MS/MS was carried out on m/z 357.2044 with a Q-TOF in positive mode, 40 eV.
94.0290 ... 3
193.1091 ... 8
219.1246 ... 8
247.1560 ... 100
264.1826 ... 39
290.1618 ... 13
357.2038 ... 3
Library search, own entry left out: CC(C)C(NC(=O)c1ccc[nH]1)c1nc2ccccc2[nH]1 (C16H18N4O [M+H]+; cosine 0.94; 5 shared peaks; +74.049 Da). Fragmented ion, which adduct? [M+H]+. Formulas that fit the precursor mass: C17H28F4O3 (-0.9 ppm), C16H33ClO6 (+1.6 ppm), C14H32N2O6S (-2.8 ppm), C18H24N6O2 (+2.9 ppm); 48 CHNOPSFCl formulas within 10 ppm. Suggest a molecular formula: C18H24N6O2. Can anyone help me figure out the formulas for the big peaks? 290.1618 C14H20N5O2+; 264.1826 C13H22N5O+; 247.1560 C13H19N4O+; 219.1246 C11H15N4O+; 193.1091 C9H13N4O+. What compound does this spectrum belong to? N-{1-[6-(morpholin-4-yl)pyrimidin-4-yl]piperidin-3-yl}-1H-pyrrole-2-carboxamide. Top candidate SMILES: O=C(NC1CCCN(c2cc(N3CCOCC3)ncn2)C1)c1ccc[nH]1.
